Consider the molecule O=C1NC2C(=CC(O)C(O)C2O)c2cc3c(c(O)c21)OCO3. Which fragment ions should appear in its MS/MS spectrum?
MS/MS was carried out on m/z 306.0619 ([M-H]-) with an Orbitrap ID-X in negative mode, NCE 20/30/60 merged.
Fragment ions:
41.998 7
160.040 7
188.035 20
189.042 13
190.051 11
200.035 8
204.029 10
214.050 7
217.037 11
218.045 9
230.045 9
241.037 13
242.045 17
246.040 82
258.040 14
260.056 15
270.040 71
276.050 7
288.050 60
306.061 100
